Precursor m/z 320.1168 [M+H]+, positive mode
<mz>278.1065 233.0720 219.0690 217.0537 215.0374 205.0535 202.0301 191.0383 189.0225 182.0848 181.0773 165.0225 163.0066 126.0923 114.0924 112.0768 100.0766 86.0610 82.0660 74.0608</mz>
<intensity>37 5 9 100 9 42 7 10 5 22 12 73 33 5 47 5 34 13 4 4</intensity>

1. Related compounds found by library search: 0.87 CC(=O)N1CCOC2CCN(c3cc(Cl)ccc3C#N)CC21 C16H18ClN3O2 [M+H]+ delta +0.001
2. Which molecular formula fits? C16H18ClN3O2
3. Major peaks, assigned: 278.1065 C14H17ClN3O+, 217.0537 C12H10ClN2+, 205.0535 C11H10ClN2+, 165.0225 C8H6ClN2+, 114.0924 C6H12NO+
4. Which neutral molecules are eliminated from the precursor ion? C2H2O (ketene) to 278.1065
5. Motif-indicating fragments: 100.0766 = methylene-morpholinium
6. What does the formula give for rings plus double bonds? 9
7. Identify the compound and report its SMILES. CC(=O)N1CCOC2CCN(c3ccc(C#N)c(Cl)c3)CC21
8. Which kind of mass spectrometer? Bruker timsTOF Pro 2
9. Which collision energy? 40 eV
10. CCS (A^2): 174.7
